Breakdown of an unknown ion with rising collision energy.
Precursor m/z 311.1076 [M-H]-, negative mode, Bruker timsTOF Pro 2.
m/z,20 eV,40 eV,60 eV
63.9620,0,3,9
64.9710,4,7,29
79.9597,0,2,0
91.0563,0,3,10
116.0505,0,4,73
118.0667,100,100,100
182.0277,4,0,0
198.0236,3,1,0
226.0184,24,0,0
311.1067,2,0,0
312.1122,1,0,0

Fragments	226.0184 C9H8NO4S-, 118.0667 C8H8N-, 116.0505 C8H6N-, 91.0563 C7H7-, 64.9710 HO2S-
Formula	C14H20N2O4S
Name	(2R)-2-{[(2-methylpyrrolidin-1-yl)sulfonyl]amino}-3-phenylpropanoic acid
Smiles	CC1CCCN1S(=O)(=O)NC(Cc1ccccc1)C(=O)O
